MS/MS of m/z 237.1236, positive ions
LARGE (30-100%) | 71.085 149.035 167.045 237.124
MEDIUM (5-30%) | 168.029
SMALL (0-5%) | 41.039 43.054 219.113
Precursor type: [M+H]+. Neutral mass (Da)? 236.1161. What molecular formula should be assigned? C12H16N2O3. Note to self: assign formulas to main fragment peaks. 167.045 C7H7N2O3+; 149.035 C7H5N2O2+; 71.085 C5H11+. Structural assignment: N(CC(C)(C)C)C(=O)c1ccc(C(=O)O)cn1. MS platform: Orbitrap ID-X. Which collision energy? 20% (normalized).
